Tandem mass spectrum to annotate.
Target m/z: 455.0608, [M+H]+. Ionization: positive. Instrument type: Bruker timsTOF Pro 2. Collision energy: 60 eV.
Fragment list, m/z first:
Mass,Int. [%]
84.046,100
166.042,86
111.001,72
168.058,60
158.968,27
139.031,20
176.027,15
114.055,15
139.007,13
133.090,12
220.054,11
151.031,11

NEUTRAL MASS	454.0521
PRECURSOR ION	C20H21Cl2N2O4S+
FRAGMENTS	176.027 C10H7ClN+; 168.058 C9H11ClN+; 166.042 C9H9ClN+; 158.968 C6H4ClOS+; 139.031 C8H8Cl+; 133.090 C9H11N+; 114.055 C5H8NO2+; 84.046 C4H6NO+
FORMULA	C20H20Cl2N2O4S
RDBE	11
GROUPS	amide; sulfonamide; benzene ring; morpholine; aryl chloride
SMILES	O=C(C1CN(S(=O)(=O)c2ccccc2Cl)CCO1)N1CCc2ccc(Cl)cc2C1
